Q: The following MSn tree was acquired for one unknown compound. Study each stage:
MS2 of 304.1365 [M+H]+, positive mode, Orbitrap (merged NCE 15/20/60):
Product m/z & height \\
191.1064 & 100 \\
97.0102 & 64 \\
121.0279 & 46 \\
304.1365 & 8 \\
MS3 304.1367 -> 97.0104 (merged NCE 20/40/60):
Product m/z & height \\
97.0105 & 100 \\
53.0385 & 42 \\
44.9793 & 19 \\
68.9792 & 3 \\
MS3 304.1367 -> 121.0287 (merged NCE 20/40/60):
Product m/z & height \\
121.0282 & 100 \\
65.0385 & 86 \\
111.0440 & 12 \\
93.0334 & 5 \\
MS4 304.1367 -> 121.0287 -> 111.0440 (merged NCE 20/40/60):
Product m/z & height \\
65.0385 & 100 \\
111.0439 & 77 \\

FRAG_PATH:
C17H22NO2S+ -(C12H17NO2)-> C5H5S+
C17H22NO2S+ -(C10H17NS)-> C7H5O2+
Composition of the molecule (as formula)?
C17H21NO2S
SMILES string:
CC(C)CCOc1ccc(C(=O)NCc2cccs2)cc1
